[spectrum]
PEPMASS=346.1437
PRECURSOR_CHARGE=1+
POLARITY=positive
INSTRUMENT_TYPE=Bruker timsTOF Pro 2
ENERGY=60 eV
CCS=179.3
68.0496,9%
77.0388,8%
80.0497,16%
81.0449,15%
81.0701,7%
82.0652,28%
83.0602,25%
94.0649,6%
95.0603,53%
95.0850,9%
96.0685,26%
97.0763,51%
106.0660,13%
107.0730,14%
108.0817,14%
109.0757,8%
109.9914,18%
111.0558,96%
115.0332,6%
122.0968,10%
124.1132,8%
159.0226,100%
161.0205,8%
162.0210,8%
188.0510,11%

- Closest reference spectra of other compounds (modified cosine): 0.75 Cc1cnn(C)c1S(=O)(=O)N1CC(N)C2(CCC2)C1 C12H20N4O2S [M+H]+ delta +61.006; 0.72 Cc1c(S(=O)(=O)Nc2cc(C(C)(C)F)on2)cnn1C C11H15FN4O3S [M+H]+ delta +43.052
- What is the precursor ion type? [M+H]+
- Which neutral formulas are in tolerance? C14H23N3O5S (+1.7 ppm), C9H18F3N7O4 (-2.4 ppm), C13H26Cl2FN3O2 (-6.3 ppm), C10H25ClN5O4P (+9.1 ppm); 63 CHNOPSFCl formulas within 10 ppm
- Best-fit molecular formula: C14H23N3O5S
- Elemental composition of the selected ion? C14H24N3O5S+
- Translate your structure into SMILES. Cc1cnn(C)c1S(=O)(=O)N1CCC(O)(C(C)(C)C(=O)O)CC1
- Which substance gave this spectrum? 2-{1-[(1,4-dimethyl-1H-pyrazol-5-yl)sulfonyl]-4-hydroxypiperidin-4-yl}-2-methylpropanoic acid
